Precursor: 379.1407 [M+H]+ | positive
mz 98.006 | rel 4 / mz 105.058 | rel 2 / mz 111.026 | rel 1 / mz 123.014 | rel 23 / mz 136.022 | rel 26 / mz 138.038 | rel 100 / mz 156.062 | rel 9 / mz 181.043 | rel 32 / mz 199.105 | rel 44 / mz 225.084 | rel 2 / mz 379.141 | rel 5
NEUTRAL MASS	378.1326
FORMULA	C18H20F2N4OS
PRECURSOR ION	C18H21F2N4OS+
FRAGMENTS	199.105 C10H13F2N2+, 181.043 C8H9N2OS+, 156.062 C8H8F2N+, 136.022 C7H6NS+, 98.006 C4H4NS+
RDBE	10
GROUPS	aniline nitrogen; urea; benzene ring; piperazine; thiazole; aryl fluoride
SMILES	O=C(NC(c1nccs1)C1CC1)N1CCN(c2cc(F)ccc2F)CC1
INSTRUMENT	Bruker timsTOF Pro 2
COLLISION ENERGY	stepped 20/40/60 eV
CCS	191.5
